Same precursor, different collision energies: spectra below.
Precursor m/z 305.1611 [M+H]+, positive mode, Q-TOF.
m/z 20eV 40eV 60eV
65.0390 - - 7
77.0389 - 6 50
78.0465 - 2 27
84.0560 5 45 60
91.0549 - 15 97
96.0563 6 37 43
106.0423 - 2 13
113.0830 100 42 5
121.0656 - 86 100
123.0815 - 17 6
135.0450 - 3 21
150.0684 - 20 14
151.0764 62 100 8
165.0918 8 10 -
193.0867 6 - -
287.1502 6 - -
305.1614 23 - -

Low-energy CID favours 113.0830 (C4H9N4+), whereas high-energy CID favours 121.0656 (C8H9O+).
FRAGMENTS	151.0764 C9H11O2+; 135.0450 C8H7O2+; 123.0815 C8H11O+; 121.0656 C8H9O+; 113.0830 C4H9N4+; 96.0563 C4H6N3+; 91.0549 C7H7+; 84.0560 C3H6N3+
FORMULA	C15H20N4O3
SMILES	COc1ccc(OC)c(CCC(=O)NCc2ncnn2C)c1
